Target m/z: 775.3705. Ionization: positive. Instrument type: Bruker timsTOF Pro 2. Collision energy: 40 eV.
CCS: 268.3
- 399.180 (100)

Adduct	[2M+Na]+
Formula	C22H24N4O2
